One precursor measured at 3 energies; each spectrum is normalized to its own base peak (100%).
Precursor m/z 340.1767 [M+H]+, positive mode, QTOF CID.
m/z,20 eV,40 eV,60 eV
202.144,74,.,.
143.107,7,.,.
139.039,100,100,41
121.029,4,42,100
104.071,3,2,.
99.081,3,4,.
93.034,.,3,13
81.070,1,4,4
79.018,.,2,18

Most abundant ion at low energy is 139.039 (C7H7O3+); at high energy it is 121.029 (C7H5O2+).
- Major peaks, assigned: 202.144 C10H20NO3+, 139.039 C7H7O3+, 121.029 C7H5O2+, 93.034 C6H5O+, 79.018 C5H3O+
- What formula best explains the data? C17H25NO6
- Connectivity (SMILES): Cc1oc(CN(C)C(=O)C(C)OCC2CCCCO2)cc1C(=O)O
- Name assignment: 2-methyl-5-({N-methyl-2-[(oxan-2-yl)methoxy]propanamido}methyl)furan-3-carboxylic acid
